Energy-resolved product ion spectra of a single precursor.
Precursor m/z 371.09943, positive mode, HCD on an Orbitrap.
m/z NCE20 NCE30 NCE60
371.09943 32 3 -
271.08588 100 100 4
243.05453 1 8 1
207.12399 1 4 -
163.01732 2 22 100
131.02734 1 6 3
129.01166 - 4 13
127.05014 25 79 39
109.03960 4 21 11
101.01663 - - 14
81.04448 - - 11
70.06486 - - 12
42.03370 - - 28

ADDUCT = [M+H]+
FRAGMENTS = 271.08588 C10H15N4O3S+; 129.01166 C4H5N2OS+; 101.01663 C3H5N2S+; 81.04448 C4H5N2+; 70.06486 C4H8N+; 42.03370 C2H4N+
FORMULA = C12H17F3N4O4S
SMILES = Cn1cnc(S(=O)(=O)N2CCCN(C(=O)OCC(F)(F)F)CC2)c1
